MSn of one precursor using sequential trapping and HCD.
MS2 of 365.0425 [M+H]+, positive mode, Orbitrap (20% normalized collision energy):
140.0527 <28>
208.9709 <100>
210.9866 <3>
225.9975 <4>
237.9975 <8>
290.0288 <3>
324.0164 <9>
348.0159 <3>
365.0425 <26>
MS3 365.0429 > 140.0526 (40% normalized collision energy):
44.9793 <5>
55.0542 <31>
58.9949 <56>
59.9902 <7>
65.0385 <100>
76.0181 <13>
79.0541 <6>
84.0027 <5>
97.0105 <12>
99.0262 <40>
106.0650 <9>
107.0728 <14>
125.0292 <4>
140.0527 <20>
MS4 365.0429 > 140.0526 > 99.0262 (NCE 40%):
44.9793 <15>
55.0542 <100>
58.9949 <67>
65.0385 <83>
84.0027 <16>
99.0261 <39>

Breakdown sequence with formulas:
C15H18BrN4S+ -(C8H8BrN3)-> C7H10NS+ -(C2H3N)-> C5H7S+
1. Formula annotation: C15H17BrN4S
2. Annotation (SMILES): Cc1nc(C)c(CCNCc2cn3ccc(Br)cc3n2)s1
